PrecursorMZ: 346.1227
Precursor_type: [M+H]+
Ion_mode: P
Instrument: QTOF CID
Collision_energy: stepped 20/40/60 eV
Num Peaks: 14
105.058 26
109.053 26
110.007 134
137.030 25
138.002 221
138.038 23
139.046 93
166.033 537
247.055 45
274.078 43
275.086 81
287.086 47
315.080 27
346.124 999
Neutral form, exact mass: 345.1147
Write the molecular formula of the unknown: C17H19N3O3S
What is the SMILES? CCSc1ccc(C(=O)Nc2ccc(OCC(=O)NC)cc2)cn1
